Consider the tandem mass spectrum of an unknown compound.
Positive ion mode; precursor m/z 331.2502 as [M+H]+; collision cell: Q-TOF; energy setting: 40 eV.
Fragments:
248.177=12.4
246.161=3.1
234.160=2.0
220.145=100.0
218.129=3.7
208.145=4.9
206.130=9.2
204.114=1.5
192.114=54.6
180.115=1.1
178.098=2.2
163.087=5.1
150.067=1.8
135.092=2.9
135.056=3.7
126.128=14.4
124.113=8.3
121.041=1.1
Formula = C19H30N4O
Groups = amide; tertiary amine; pyridine
Smiles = CCCNC(=O)c1ccc(N2CCCN(C3CCCC3)CC2)nc1
